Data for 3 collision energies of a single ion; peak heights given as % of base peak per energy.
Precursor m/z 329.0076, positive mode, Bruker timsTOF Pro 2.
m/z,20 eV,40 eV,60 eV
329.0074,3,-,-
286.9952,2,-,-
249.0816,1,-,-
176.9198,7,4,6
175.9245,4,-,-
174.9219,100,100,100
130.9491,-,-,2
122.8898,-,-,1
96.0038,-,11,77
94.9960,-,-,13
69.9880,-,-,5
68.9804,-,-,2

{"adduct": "[M+H]+", "fragments": "174.9219 C5H4BrS+, 96.0038 C5H4S+, 94.9960 C5H3S+", "formula": "C11H13BrN4OS", "smiles": "CC(=O)N(C)Cc1cn(Cc2ccc(Br)s2)nn1"}
